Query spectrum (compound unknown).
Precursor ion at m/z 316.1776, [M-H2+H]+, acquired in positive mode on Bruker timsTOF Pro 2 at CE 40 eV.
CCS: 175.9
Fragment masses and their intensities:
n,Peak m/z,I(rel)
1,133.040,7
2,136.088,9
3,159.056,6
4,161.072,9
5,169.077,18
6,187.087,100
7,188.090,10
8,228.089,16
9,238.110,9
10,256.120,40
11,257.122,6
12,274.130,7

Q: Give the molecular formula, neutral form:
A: C16H23N5O2
Q: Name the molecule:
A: (2R,3R)-N-[(1,3-dimethyl-1H-pyrazol-4-yl)methyl]-2-(1-methyl-1H-pyrazol-5-yl)oxane-3-carboxamide
Q: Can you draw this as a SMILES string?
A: Cc1nn(C)cc1CNC(=O)C1CCCOC1c1ccnn1C
